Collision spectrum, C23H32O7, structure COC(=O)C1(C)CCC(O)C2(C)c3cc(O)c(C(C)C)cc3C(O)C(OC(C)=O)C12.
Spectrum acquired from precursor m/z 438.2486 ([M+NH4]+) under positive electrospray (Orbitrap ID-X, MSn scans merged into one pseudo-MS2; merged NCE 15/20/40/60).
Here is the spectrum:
<pre>
* 222.1041	0.14
* 223.1120	0.27
* 225.0912	0.13
* 240.1146	0.17
* 241.1224	0.85
* 265.1587	0.26
* 283.1695	1.00
* 311.1644	0.43
* 325.1799	0.71
* 343.1905	0.14
* 361.2010	0.23
* 403.2120	0.36
</pre>
